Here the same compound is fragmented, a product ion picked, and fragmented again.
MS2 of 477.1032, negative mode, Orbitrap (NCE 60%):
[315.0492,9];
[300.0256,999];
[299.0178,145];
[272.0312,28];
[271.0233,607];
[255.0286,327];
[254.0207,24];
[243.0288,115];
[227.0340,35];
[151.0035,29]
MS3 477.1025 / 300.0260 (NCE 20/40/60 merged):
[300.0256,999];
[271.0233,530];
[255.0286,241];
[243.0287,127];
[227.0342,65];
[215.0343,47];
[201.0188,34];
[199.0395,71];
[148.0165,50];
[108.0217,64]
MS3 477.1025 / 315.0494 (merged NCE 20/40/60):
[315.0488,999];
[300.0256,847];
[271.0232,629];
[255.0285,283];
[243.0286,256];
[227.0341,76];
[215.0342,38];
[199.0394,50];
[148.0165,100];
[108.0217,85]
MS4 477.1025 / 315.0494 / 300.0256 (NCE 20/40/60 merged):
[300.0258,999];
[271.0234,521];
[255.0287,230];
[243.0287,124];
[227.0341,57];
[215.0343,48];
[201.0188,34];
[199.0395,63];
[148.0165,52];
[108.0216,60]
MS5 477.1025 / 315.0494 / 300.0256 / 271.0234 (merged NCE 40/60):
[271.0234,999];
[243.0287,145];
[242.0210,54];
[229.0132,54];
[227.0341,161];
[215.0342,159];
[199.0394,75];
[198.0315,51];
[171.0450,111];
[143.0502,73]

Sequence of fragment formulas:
C22H21O12-, minus C7H13O5 gives C15H8O7-
C22H21O12-, minus C6H10O5 gives C16H11O7-, minus CH3 gives C15H8O7-, minus CHO gives C14H7O6-
{"adduct": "[M-H]-", "formula": "C22H22O12", "smiles": "COc1c(-c2ccc(O)c(OC3OC(CO)C(O)C(O)C3O)c2)oc2cc(O)cc(O)c2c1=O"}
